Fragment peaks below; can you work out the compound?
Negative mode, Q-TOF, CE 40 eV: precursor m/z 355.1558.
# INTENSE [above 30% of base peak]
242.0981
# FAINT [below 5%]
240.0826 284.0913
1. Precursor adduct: [M-H]-
2. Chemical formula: C22H20N4O
3. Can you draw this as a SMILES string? CC(C)N(Cc1ccc(C#N)cc1)C(=O)c1cnnc(-c2ccccc2)c1
4. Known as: N-[(4-cyanophenyl)methyl]-6-phenyl-N-(propan-2-yl)pyridazine-4-carboxamide
